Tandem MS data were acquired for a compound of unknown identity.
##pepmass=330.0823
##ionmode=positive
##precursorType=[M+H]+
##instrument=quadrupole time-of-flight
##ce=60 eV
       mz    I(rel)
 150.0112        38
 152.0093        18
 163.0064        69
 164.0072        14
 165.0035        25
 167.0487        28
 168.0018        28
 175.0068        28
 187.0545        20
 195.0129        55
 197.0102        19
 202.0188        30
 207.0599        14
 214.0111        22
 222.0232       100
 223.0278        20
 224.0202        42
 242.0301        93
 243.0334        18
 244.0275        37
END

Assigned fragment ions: 242.0301 C10H7ClF2N3+; 222.0232 C10H6ClFN3+
Molecular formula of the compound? C14H14ClF2N3O2
Detected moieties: alcohol; methoxy; benzene ring; pyrimidine; aryl chloride
Structure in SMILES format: COCC1(O)CN(c2nc(C(F)F)nc3ccc(Cl)cc23)C1
